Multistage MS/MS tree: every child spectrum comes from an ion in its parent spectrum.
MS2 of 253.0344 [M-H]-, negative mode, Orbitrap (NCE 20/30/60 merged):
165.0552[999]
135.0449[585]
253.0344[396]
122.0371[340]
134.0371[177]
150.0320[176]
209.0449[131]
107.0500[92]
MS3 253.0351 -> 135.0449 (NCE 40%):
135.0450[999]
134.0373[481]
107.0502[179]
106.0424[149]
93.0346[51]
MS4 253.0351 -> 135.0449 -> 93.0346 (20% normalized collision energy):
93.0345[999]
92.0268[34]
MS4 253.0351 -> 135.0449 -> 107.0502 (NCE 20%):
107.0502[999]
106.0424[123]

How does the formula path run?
C11H9O7- -(C3H2O5)-> C8H7O2- -(C2H2O)-> C6H5O-
C11H9O7- -(C3H2O5)-> C8H7O2- -(CO)-> C7H7O-
1. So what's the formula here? C11H10O7
2. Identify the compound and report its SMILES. COc1c(C)c(O)c(C(=O)O)c2c1C(=O)OC2O
3. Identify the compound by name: (+/-)-strobide B
